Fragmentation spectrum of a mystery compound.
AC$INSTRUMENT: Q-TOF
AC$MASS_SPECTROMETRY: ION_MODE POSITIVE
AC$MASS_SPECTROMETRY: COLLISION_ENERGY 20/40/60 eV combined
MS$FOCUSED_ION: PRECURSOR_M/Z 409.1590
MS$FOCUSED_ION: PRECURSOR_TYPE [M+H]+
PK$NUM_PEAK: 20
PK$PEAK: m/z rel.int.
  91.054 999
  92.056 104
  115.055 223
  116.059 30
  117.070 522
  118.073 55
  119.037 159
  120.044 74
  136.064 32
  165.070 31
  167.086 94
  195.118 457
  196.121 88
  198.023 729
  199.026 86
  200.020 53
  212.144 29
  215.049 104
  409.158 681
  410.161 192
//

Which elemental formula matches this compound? C23H24N2O3S
Can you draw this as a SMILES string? CC(NC(=O)c1ccc(NS(C)(=O)=O)cc1)C(c1ccccc1)c1ccccc1
